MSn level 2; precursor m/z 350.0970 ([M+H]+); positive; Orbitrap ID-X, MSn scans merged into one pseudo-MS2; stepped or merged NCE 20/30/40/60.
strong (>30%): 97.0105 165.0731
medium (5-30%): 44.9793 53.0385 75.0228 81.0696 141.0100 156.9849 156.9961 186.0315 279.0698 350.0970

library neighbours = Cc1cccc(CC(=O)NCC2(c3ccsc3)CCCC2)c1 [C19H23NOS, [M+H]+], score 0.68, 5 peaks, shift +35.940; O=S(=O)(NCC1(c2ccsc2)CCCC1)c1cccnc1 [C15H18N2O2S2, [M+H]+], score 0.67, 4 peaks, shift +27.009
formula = C18H20ClNO2S
precursor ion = C18H21ClNO2S+
fragments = 279.0698 C17H13NOS+, 186.0315 C8H9ClNO2+, 165.0731 C10H13S+, 141.0100 C7H6ClO+, 97.0105 C5H5S+, 81.0696 C6H9+, 75.0228 C6H3+, 53.0385 C4H5+
groups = amide; benzene ring; thiophene; aryl chloride
smiles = C1(CNC(=O)COc2ccc(Cl)cc2)(c2ccsc2)CCCC1
